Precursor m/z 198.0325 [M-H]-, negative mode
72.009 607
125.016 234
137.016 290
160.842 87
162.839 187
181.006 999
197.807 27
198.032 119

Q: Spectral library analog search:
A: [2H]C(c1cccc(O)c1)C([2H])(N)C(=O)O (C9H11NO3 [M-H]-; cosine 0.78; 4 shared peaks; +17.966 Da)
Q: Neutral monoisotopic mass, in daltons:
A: 199.0400
Q: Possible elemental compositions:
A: C9H10ClNO2 (-1.2 ppm), C4H11Cl2N5 (+3.1 ppm), C5H8F3N3S (+3.4 ppm); 5 CHNOPSFCl formulas within 5 ppm
Q: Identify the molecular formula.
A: C9H10ClNO2
Q: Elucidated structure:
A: NC(Cc1ccc(Cl)cc1)C(=O)O
Q: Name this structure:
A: Fenclonine
Q: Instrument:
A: Orbitrap ID-X
Q: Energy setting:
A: NCE 30
